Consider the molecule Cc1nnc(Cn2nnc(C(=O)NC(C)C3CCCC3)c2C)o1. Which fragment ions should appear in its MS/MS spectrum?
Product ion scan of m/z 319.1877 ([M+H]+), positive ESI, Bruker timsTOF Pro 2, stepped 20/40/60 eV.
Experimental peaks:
# tall
109.0407 [C5H5N2O+],154.0620,223.0944 [C8H11N6O2+]
# medium
85.0407 [C3H5N2O+],97.0407 [C4H5N2O+],97.1020 [C7H13+],126.0672 [C5H8N3O+],137.0352,150.0671 [C7H8N3O+],178.0618,195.0884,250.1553
CCS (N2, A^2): 182.1
